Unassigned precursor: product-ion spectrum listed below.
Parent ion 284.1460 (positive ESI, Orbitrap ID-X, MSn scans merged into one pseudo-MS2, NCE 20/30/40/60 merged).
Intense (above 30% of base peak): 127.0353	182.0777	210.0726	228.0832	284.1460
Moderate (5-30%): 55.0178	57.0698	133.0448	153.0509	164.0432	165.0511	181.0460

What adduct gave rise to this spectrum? [M+H]+
What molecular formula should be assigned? C15H19F2NO2
Can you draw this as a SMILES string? CC(C)(C)N1CC(C(=O)O)C(c2ccc(F)cc2F)C1
